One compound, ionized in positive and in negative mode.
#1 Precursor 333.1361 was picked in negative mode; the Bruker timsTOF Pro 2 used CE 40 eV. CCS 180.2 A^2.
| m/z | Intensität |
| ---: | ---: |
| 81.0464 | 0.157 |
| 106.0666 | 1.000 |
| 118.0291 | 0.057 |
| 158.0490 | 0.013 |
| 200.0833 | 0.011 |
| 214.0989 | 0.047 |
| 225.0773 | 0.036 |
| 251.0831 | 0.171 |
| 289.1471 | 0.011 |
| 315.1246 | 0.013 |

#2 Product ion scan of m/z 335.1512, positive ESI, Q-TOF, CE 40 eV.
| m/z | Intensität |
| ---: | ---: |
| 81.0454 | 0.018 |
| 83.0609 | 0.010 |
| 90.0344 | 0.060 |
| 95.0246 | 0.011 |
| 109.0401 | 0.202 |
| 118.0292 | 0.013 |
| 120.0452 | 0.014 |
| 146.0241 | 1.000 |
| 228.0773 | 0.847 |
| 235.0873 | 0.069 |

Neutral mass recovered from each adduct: 334.1434 from 333.1361 as [M-H]-, 334.1439 from 335.1512 as [M+H]+.
{"formula": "C19H18N4O2", "fragments": "from the [M+H]+ precursor, 235.0873 C15H11N2O+; 228.0773 C12H10N3O2+; 146.0241 C8H4NO2+; 109.0401 C5H5N2O+; 90.0344 C6H4N+", "name": "1-methyl-N-{2-[(3-methylphenyl)carbamoyl]phenyl}-1H-imidazole-5-carboxamide", "smiles": "c1cc(C)cc(NC(=O)c2ccccc2NC(=O)c2cncn2C)c1"}
